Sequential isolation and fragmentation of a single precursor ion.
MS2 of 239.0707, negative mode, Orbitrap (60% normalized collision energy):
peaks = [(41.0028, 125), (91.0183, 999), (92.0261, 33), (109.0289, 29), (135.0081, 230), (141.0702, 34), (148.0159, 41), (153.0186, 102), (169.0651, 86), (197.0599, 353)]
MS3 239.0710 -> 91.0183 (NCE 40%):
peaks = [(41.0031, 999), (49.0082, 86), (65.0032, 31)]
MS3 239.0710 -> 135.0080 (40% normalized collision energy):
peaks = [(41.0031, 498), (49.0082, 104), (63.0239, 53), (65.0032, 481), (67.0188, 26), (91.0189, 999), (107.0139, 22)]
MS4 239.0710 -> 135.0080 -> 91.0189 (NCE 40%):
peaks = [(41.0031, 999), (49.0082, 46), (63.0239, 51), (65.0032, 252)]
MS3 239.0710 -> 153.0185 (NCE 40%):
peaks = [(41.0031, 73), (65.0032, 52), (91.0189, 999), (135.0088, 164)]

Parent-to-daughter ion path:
C15H11O3- -(C9H8O2)-> C6H3O-
C15H11O3- -(C8H8)-> C7H3O3- -(CO2)-> C6H3O-
- Give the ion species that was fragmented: [M-H]-
- Formula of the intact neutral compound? C15H12O3
- Assigned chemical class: Phenylpropanoids and polyketides > Flavonoids
- Which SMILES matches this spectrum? c1cc2c(cc1O)OC(c1ccccc1)CC2=O
- Molecule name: 7-hydroxyflavanone
